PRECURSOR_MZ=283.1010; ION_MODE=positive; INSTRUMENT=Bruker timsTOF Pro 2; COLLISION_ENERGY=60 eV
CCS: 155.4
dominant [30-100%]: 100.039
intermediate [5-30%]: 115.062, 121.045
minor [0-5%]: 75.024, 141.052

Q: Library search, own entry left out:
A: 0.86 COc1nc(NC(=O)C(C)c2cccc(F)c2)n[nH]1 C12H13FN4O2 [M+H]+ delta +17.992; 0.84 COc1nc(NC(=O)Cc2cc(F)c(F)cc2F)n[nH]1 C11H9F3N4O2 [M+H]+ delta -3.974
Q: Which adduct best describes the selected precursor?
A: [M+H]+
Q: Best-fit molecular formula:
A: C12H12F2N4O2
Q: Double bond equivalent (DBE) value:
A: 8
Q: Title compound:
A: 2-(2,6-difluorophenyl)-N-(5-methoxy-1H-1,2,4-triazol-3-yl)propanamide
Q: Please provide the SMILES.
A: COc1nc(NC(=O)C(C)c2c(F)cccc2F)n[nH]1
